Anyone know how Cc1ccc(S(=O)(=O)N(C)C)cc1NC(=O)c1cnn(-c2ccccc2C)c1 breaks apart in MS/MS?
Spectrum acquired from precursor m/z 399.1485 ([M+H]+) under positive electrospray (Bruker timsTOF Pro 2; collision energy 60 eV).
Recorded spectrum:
**INTENSE** 185.0716
**MODERATE** 91.0546,130.0654,157.0764,158.0599,243.0922,256.0875,270.1033,274.0986
**FAINT** 118.0651,142.0534,245.1072
